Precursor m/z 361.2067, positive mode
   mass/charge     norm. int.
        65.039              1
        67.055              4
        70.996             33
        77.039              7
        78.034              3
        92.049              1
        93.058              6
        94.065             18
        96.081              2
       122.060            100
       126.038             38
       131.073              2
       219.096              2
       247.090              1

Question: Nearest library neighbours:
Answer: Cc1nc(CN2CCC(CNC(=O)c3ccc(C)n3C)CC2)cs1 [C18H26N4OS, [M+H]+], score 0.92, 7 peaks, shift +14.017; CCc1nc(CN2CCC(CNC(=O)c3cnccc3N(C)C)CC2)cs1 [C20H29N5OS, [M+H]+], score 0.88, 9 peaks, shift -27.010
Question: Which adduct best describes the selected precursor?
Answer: [M+H]+
Question: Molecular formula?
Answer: C19H28N4OS
Question: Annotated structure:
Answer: CCc1nc(CN2CCC(CNC(=O)c3c(C)ccn3C)CC2)cs1
Question: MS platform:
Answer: Bruker timsTOF Pro 2
Question: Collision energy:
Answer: 60 eV
Question: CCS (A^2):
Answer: 188.3
